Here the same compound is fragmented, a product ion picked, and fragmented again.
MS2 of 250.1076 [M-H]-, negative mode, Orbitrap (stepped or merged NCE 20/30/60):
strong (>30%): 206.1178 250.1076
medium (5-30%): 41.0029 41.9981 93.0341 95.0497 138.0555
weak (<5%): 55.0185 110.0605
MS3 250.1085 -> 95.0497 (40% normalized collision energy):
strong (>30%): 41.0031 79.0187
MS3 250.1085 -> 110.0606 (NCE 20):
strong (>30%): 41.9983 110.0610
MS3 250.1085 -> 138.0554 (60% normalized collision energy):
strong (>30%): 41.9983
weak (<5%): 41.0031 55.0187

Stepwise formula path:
C13H16NO4- -(C7H9NO3)-> C6H7O-
C13H16NO4- -(C7H8O3)-> C6H8NO-
C13H16NO4- -(C6H8O2)-> C7H8NO2-
Identify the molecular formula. C13H17NO4. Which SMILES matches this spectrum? Cc1cc(C)c(C(=O)N2CCC(C)(C(=O)O)C2)o1.
